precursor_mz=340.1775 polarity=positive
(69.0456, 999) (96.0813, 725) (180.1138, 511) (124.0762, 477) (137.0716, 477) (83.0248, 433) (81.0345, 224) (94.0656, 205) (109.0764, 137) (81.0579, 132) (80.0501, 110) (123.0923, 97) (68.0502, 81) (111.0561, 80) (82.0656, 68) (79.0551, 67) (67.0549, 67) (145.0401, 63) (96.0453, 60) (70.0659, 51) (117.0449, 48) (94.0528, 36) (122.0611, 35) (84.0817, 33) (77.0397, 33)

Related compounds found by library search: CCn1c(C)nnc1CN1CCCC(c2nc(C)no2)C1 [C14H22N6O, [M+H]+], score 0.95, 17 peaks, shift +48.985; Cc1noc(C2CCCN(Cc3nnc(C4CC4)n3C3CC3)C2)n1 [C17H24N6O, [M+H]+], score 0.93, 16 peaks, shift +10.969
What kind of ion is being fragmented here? [M+H]+
Q: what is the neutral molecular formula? C18H21N5O2
Deduce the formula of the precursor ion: C18H22N5O2+
Which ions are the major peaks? 180.1138 C9H14N3O+; 137.0716 C7H9N2O+; 124.0762 C7H10NO+; 96.0813 C6H10N+; 94.0656 C6H8N+; 83.0248 C3H3N2O+; 81.0345 C5H5O+; 69.0456 C3H5N2+
Compound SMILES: C(CN1CCCC(c2nc(C)no2)C1)C(=O)Nc1ccccc1C#N
Which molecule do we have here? N-(2-cyanophenyl)-3-[3-(3-methyl-1,2,4-oxadiazol-5-yl)piperidin-1-yl]propanamide
Which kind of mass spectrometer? Bruker timsTOF Pro 2
Energy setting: 60 eV
CCS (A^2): 184.0
